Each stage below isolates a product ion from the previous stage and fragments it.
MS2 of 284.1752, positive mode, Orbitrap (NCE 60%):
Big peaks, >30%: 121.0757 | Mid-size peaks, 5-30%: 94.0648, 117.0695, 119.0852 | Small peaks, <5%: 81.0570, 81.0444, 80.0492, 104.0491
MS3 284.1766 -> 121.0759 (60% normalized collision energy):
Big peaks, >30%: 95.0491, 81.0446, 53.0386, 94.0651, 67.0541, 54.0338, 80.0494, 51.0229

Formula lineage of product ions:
C17H22N3O+ -(C10H13NO)-> C7H9N2+
ADDUCT: [M+H]+
FORMULA: C17H21N3O
SMILES: CCc1cccc(CC(=O)NC2CCCc3cn[nH]c32)c1
